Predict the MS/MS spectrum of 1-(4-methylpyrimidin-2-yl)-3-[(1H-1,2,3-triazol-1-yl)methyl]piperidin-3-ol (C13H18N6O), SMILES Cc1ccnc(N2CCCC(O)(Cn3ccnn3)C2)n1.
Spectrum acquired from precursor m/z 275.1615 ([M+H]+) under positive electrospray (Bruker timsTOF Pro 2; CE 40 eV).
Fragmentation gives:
mass=93.046;height=20.2, mass=110.072;height=36.0, mass=122.072;height=34.0, mass=136.088;height=17.9
mass=147.083;height=9.0, mass=148.088;height=41.8, mass=160.088;height=33.8, mass=172.088;height=22.0
mass=173.095;height=14.7, mass=174.104;height=10.3, mass=176.119;height=15.8, mass=188.119;height=100.0
CCS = 156.8
